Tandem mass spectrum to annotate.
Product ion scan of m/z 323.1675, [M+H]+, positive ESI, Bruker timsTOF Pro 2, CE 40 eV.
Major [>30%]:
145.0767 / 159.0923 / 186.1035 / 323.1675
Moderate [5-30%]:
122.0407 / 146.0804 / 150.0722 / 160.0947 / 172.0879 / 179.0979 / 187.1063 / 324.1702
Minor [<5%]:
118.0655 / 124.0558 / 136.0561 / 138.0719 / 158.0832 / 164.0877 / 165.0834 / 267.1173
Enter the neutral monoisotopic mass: 322.1594
Precursor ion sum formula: C19H20FN4+
Formula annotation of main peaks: 186.1035 C11H12N3+, 179.0979 C10H12FN2+, 159.0923 C10H11N2+, 145.0767 C9H9N2+, 122.0407 C7H5FN+
What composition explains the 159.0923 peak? C10H11N2+
Mass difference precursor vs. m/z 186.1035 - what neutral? C8H8FN
Chemical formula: C19H19FN4
What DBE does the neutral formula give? 12
What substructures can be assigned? aniline nitrogen; benzene ring; piperazine; pyrimidine; aryl fluoride
Proposed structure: Cc1ccc2ncnc(N3CCN(c4ccc(F)cc4)CC3)c2c1
Name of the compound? 4-[4-(4-fluorophenyl)piperazin-1-yl]-6-methylquinazoline
